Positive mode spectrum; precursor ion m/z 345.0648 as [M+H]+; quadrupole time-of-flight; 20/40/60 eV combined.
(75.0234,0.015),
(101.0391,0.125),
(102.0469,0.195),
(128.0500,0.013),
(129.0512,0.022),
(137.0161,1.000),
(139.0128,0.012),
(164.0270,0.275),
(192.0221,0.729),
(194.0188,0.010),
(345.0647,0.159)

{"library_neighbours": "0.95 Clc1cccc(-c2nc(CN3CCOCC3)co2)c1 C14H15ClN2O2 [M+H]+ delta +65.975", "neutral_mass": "344.0564", "candidate_formulas": "C13H14FN2O6P (+0.5 ppm), C17H13ClN2O4 (+3.3 ppm), C10H18FN2O6PS (-9.3 ppm); 120 CHNOPSFCl formulas within 10 ppm", "formula": "C17H13ClN2O4", "fragments": "192.0221 C10H7ClNO+, 164.0270 C9H7ClN+", "smiles": "COC(=O)c1ccc(=O)n(Cc2coc(-c3cccc(Cl)c3)n2)c1"}
